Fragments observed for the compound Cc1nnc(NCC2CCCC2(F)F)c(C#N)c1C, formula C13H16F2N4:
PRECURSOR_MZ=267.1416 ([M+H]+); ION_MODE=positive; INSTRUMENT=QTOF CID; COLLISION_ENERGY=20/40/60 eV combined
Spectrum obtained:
No.	mass/charge	int	label
1	161.083	100	C8H9N4+
2	267.142	75	C13H17F2N4+
3	247.136	21	C13H16FN4+
4	134.072	9	C7H8N3+
5	149.083	9	C7H9N4+
6	91.030	6
7	77.040	6	C6H5+
8	133.064	5	C7H7N3+
CCS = 158.9
